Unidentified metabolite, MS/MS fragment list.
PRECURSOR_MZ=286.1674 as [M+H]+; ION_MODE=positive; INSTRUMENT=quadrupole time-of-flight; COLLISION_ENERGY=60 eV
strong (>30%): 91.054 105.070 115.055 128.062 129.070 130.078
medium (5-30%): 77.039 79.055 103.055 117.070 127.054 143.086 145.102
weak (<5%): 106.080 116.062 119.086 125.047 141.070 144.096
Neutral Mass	285.1590
Formula	C15H19N5O
Groups	amide, benzene ring, pyrrolidine
Smiles	Cc1ccccc1C1CCCN1C(=O)CCc1nn[nH]n1
